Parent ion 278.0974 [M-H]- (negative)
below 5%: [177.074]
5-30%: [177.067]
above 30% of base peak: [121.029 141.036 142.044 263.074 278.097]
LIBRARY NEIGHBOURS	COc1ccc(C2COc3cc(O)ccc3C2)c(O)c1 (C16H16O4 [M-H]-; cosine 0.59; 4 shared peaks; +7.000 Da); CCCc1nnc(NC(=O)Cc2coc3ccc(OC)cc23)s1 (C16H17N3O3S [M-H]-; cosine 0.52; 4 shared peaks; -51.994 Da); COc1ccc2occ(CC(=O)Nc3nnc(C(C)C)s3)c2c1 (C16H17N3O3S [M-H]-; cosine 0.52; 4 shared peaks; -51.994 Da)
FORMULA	C13H17N3O2S
PRECURSOR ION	C13H16N3O2S-
GROUPS	phenol, methoxy, benzene ring
SMILES	CCCc1nnc(NCc2ccc(OC)c(O)c2)s1
NAME	2-methoxy-5-{[(5-propyl-1,3,4-thiadiazol-2-yl)amino]methyl}phenol
INSTRUMENT	Bruker timsTOF Pro 2
COLLISION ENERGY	20 eV
CCS	174.1
